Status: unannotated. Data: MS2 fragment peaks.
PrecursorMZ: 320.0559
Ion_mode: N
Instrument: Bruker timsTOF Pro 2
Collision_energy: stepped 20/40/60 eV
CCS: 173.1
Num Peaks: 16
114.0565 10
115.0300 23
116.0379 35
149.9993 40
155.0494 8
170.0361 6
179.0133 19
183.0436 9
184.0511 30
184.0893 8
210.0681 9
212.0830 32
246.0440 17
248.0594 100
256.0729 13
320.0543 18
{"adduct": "[M-H]-", "formula": "C13H12ClN5O3", "smiles": "O=C(O)C1CCCN1C(=O)c1ccc(-n2cnnn2)cc1Cl"}
